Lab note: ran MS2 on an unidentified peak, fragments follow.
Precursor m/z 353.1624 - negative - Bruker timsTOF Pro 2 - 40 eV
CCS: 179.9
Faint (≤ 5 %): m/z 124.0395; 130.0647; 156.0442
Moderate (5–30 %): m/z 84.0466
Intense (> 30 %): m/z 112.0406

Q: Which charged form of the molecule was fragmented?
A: [M-H]-
Q: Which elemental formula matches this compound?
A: C19H22N4O3
Q: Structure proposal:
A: CNC(=O)C1CC(=O)N(C2CN(C(=O)Cc3ccccc3CC#N)C2)C1
